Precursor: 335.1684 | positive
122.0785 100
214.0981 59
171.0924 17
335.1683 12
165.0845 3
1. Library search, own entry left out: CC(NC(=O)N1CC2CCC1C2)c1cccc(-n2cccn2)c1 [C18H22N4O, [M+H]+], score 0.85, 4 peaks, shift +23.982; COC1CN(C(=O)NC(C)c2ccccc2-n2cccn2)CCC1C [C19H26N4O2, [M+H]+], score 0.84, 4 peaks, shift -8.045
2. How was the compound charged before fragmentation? [M+H]+
3. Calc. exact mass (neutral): 334.1605
4. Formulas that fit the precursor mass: C17H20F2N4O (+1.8 ppm), C13H25F3O6 (+2.4 ppm), C12H23FN6O2S (+7.2 ppm), C16H30O3S2 (-7.5 ppm); 39 CHNOPSFCl formulas within 10 ppm
5. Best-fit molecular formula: C17H20F2N4O
6. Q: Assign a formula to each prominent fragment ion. 214.0981 C12H12N3O+; 171.0924 C8H12FN2O+; 122.0785 C5H10F2N+
7. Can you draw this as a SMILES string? CC(NC(=O)N1CCCC1C(F)F)c1cccc(-n2cccn2)c1
8. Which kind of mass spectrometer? Bruker timsTOF Pro 2
9. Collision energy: 20 eV
10. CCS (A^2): 170.8
